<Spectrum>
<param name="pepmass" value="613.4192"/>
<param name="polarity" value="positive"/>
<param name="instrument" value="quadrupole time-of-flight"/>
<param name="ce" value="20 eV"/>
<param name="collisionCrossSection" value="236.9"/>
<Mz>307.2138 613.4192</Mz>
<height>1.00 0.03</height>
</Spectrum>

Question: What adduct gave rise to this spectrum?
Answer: [2M+H]+
Question: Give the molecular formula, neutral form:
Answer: C16H26N4O2
